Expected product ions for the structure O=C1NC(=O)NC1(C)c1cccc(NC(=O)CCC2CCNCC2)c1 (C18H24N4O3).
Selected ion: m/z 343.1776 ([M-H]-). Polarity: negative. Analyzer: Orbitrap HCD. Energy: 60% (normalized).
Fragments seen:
41.9985 69 CNO-
92.0507 100 C6H6N-
118.0665 25 C8H8N-
133.0774 32 C8H9N2-
138.0928 27 C8H12NO-
161.0723 61 C9H9N2O-
231.1506 24 C14H19N2O-
257.1665 18 C16H21N2O-
